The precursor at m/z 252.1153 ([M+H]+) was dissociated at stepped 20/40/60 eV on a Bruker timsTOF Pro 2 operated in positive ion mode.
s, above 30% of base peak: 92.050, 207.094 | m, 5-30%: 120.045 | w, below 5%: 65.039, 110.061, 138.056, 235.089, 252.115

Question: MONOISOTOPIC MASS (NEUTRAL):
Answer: 251.1070
Question: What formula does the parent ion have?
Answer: C12H15FN3O2+
Question: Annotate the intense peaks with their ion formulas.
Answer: 235.089 C12H12FN2O2+, 207.094 C11H12FN2O+, 120.045 C7H6NO+
Question: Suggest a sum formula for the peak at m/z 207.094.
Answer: C11H12FN2O+
Question: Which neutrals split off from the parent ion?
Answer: H3N (ammonia) to 235.089, CH3NO (formamide (or NH3 + CO)) to 207.094
Question: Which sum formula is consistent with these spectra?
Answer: C12H14FN3O2
Question: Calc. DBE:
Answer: 7
Question: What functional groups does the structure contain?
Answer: amide, pyridine, pyrrolidine
Question: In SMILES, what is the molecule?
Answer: c1ccc(C)nc1C(=O)N1CC(F)CC1C(N)=O
